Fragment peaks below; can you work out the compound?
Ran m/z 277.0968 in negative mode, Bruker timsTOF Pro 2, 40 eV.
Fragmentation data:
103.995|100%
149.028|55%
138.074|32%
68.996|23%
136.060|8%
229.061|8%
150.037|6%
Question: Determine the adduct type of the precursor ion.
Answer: [M-H]-
Question: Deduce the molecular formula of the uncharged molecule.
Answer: C12H14F4N2O
Question: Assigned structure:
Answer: C(NC(=O)CN(CC)c1cccc(F)c1)C(F)(F)F
